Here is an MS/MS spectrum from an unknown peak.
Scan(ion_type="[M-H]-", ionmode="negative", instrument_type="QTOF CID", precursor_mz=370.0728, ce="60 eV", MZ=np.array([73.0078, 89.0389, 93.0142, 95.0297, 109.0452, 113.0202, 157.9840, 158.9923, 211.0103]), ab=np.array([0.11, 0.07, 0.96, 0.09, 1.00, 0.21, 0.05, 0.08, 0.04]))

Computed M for [M-H]-: 370.0728 + 1.0073 = 371.0801
134 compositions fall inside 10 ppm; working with C17H16F3NO3S (-0.6 ppm; RDBE 9).
Explaining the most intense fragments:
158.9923 C6H4FO2S-, loss of C11H11F2NO
113.0202 C6H3F2-, loss of C11H12FNO3S
95.0297 C6H4F-, loss of C11H11F2NO3S
93.0142 C6H2F-, loss of C11H13F2NO3S
73.0078 C6H-, loss of C11H14F3NO3S
Observed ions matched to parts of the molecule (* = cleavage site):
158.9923 *S(=O)(=O)c1cccc(F)c1
113.0202 *c1ccc(F)cc1F
95.0297 *c1cccc(F)c1
93.0142 *c1cccc(F)c1
These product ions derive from O=S(=O)(NC1(c2ccc(F)cc2F)CCOCC1)c1cccc(F)c1, molecular formula C17H16F3NO3S.
